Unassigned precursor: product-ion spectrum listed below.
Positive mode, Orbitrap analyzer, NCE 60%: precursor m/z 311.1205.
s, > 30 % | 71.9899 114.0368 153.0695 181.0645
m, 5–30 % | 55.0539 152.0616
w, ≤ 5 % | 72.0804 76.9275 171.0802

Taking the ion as [M+H]+, the neutral mass is 311.1205 - 1.0073 = 310.1132 Da.
Filtering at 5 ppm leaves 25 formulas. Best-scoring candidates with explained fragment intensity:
C10H22N4O3S2 -0.4 ppm, 60%
C8H16F2N8OS -1.2 ppm, 99%
C18H18N2OS -2.5 ppm, 99%
C11H15FN8S +2.5 ppm, 81%
C10H20ClFN6S -3.4 ppm, 93%
Parsimony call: C18H18N2OS (-2.5 ppm, RDBE 11) beats C8H16F2N8OS, which covers the fragments equally but needs more heteroatom kinds.
Interpreting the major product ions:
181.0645 C13H9O+, loss of C5H10N2S
153.0695 C12H9+, loss of C6H10N2OS
114.0368 C5H8NS+, loss of C13H11NO
71.9899 C2H2NS+, loss of C16H17NO
55.0539 C4H7+, loss of C14H12N2OS
Fragments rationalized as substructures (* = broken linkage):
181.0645 *C(=O)c1ccc(-c2ccccc2)cc1
153.0695 *c1ccc(-c2ccccc2)cc1
114.0368 *C(=S)N1CCCC1
55.0539 *CCCC*
The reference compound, O=C(NC(=S)N1CCCC1)c1ccc(-c2ccccc2)cc1, has the formula C18H18N2OS.
